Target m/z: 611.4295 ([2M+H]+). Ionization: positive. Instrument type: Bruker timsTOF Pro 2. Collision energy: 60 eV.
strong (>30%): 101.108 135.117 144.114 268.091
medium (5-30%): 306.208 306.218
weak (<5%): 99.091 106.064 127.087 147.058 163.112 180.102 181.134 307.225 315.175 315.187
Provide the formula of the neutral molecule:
C17H27N3O2
Which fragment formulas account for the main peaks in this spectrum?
306.218 C17H28N3O2+; 163.112 C11H15O+; 144.114 C6H14N3O+; 135.117 C10H15+; 127.087 C6H11N2O+; 101.108 C5H13N2+
Functional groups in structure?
amide; urea
Identify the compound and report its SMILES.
NC(=O)N1CCCN(C(=O)C2C3CC4CC(C3)CC2C4)CC1
